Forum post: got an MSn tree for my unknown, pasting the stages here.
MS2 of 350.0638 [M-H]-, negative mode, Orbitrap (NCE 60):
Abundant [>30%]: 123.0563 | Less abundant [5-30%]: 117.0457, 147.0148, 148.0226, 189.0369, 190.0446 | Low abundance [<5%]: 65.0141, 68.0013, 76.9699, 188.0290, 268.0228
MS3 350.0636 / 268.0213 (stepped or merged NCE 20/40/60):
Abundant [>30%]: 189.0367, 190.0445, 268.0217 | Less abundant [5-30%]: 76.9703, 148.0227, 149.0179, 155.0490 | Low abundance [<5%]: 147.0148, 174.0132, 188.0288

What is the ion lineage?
C15H16N3O3S2-, minus C5H6O gives C10H10N3O2S2-
Composition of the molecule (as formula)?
C15H17N3O3S2
SMILES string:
C=CCCC(=O)Nc1nc(-c2ccc(NS(C)(=O)=O)cc2)cs1
